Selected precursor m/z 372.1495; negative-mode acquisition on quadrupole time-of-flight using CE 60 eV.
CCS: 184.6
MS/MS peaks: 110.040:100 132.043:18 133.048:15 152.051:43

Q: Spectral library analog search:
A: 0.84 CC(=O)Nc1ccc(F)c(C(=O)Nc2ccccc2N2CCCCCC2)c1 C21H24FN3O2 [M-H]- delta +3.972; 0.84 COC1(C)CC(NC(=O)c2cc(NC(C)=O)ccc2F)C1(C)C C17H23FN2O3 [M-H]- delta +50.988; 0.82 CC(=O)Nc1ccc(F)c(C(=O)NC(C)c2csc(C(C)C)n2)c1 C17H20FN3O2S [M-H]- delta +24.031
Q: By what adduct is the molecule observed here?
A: [M+Cl]-
Q: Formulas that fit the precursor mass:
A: C17H24FN3O3 (-0.2 ppm), C15H26F3N3S (+0.4 ppm), C10H24FN9OS (-2.2 ppm), C13H20FN9O (+7.8 ppm), C14H28ClN3O4 (+9.7 ppm); 28 CHNOPSFCl formulas within 10 ppm
Q: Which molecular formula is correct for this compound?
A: C17H24FN3O3
Q: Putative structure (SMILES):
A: CCC(CO)N1CCN(C(=O)c2cc(NC(C)=O)ccc2F)CC1
Q: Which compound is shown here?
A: N-{4-fluoro-3-[4-(1-hydroxybutan-2-yl)piperazine-1-carbonyl]phenyl}acetamide
